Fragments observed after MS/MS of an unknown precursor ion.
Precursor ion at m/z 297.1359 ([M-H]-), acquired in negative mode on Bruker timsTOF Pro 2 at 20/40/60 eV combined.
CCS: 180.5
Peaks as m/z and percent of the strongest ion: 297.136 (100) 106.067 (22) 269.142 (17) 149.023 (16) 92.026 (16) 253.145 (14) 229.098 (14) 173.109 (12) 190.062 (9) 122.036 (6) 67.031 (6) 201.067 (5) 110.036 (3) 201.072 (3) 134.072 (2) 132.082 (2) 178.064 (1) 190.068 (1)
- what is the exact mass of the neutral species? 298.1430
- What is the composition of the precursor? C16H17N4O2-
- Composition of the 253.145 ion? C15H17N4-
- Name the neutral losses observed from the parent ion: CO (carbon monoxide) to 269.142
- Predicted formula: C16H18N4O2
- What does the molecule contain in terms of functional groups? amide, lactam, benzene ring, pyrazole
- Give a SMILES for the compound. Cc1ccc(N2CCCC(NC(=O)c3cc[nH]n3)C2=O)cc1
- What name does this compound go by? N-[1-(4-methylphenyl)-2-oxopiperidin-3-yl]-1H-pyrazole-3-carboxamide
